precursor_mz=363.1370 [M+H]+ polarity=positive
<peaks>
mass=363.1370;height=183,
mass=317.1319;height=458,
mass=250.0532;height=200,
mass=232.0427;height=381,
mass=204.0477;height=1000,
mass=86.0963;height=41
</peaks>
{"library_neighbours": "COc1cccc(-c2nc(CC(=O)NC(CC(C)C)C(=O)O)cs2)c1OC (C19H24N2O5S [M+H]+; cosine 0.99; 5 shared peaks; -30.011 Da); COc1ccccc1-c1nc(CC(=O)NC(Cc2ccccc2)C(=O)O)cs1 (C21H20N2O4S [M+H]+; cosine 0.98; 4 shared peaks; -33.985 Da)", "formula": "C18H22N2O4S", "fragments": "317.1319 C17H21N2O2S+; 232.0427 C12H10NO2S+; 204.0477 C11H10NOS+; 86.0963 C5H12N+", "neutral_losses": "CH2O2 (formic acid (or H2O + CO)) to 317.1319", "smiles": "COc1ccccc1-c1nc(CC(=O)NC(CC(C)C)C(=O)O)cs1", "instrument": "Orbitrap ID-X", "collision_energy": "30% (normalized)"}
